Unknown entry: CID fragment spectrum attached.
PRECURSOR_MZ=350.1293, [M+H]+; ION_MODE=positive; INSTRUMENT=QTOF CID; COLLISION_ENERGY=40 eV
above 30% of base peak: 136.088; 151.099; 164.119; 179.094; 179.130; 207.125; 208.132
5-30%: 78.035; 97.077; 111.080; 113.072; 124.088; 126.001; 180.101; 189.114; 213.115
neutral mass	349.1209
precursor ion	C15H20N5O3S+
fragments	207.125 C10H15N4O+, 179.130 C9H15N4+, 179.094 C8H11N4O+, 164.119 C9H14N3+, 151.099 C7H11N4+
formula	C15H19N5O3S
rdbe	9
groups	lactam; sulfonamide; pyridine; pyrazole
smiles	CCn1nccc1N1CCCC(NS(=O)(=O)c2ccccn2)C1=O
name	N-[1-(1-ethyl-1H-pyrazol-5-yl)-2-oxopiperidin-3-yl]pyridine-2-sulfonamide
